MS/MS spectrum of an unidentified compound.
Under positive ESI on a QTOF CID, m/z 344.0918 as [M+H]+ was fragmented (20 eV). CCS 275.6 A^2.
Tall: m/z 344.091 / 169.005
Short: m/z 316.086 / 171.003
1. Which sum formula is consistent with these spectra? C16H14ClN5O2
2. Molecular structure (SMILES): COc1ccc(Cl)cc1C(=O)Nc1ccc(-n2cnnn2)c(C)c1
